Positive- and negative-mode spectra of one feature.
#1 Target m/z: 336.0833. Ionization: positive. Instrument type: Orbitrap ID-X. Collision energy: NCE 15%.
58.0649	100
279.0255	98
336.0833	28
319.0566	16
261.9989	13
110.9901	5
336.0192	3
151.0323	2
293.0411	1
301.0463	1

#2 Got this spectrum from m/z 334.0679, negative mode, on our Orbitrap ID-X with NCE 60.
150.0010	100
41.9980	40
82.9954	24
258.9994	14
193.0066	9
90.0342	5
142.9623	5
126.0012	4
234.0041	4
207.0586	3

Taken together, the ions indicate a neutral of 335.0760 from 336.0833 as [M+H]+, 335.0752 from 334.0679 as [M-H]-.
Question: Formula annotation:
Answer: C15H17N3O2S2
Question: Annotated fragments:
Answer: from the [M-H]- precursor, 258.9994 C12H7N2OS2-, 193.0066 C8H5N2O2S-, 150.0010 C7H4NOS-, 82.9954 C4H3S-, 41.9980 CNO-
Question: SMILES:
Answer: s1cccc1C(=O)Nc1sc2c(c1C(N)=O)CCN(CC)C2
